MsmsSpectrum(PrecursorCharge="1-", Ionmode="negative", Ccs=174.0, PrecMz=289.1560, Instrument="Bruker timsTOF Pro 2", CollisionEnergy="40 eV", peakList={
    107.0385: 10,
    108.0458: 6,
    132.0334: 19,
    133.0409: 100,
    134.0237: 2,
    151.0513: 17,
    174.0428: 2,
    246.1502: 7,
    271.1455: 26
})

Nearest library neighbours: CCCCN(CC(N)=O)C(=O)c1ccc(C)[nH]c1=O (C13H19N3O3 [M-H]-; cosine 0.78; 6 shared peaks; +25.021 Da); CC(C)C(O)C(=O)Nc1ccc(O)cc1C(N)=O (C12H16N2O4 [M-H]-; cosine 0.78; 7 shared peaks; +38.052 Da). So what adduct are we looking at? [M-H]-. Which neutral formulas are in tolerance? C16H22N2O3 (+0.8 ppm), C14H24F2N2S (+1.6 ppm), C11H23ClN6O (+3.8 ppm), C11H22F4N2O2 (+5.3 ppm), C9H19FN8O2 (+6.1 ppm); 14 CHNOPSFCl formulas within 10 ppm. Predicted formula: C16H22N2O3. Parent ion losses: H2O (water) to 271.1455. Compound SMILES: CC1CCCCC1CC(=O)Nc1ccc(O)cc1C(N)=O.
